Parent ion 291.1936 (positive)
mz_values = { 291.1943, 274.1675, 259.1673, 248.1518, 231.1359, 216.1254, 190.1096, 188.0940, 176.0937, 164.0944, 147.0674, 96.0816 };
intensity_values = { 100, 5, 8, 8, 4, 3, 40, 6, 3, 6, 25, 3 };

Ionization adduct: [M+H]+
What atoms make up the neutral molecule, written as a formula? C14H22N6O
Canonical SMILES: C1NCCN(c2nc(C)nc3c2cnn3C)C1CCOC
MS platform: Bruker timsTOF Pro 2
CE: stepped 20/40/60 eV
Collision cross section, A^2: 165.2
